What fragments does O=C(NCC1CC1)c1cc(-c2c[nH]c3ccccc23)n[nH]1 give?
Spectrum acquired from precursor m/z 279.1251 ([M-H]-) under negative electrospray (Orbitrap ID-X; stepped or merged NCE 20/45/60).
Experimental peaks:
data <- data.frame(m_z = c(65.0140, 116.0502, 141.0453, 152.0501, 154.0658, 182.0718, 279.1243),
  relInt = c(16, 13, 48, 6, 5, 4, 100),
  ann = c("C3HN2-", "C8H6N-", NA, NA, NA, "C11H8N3-", "C16H15N4O-"))
